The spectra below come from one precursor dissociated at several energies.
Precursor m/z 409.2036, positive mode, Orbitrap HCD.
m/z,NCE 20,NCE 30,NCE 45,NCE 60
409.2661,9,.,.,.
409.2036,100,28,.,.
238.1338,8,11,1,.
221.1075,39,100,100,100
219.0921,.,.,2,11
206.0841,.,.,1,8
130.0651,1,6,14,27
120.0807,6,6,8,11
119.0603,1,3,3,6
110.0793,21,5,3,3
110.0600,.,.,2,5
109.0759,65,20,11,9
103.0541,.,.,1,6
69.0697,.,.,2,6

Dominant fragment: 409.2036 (C26H25N4O+) at low energy, 221.1075 (C15H13N2+) at high energy.
Adduct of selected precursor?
[M+H]+
Major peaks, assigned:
238.1338 C15H16N3+, 221.1075 C15H13N2+, 219.0921 C15H11N2+, 130.0651 C9H8N+, 120.0807 C8H10N+
Molecular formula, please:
C26H24N4O
Annotated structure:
c1ccc2nc(C(Cc3ccccc3)NC(=O)CCn3ccc4ccccc43)[nH]c2c1
